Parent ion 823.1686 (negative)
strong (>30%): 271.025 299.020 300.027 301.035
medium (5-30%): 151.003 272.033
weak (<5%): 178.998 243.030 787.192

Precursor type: [M+Cl]-. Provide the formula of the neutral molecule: C33H40O22. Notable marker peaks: 151.003 = flavonoid A-ring RDA ion (1,3A-). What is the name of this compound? Quercetin 3-O-beta-D-glucose-7-O-beta-D-gentiobioside. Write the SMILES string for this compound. O=c1c(OC2OC(CO)C(O)C(O)C2O)c(-c2ccc(O)c(O)c2)oc2cc(OC3OC(COC4OC(CO)C(O)C(O)C4O)C(O)C(O)C3O)cc(O)c12. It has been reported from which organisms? Gleditsia triacanthos. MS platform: Orbitrap ID-X. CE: NCE 15/20/60 merged.
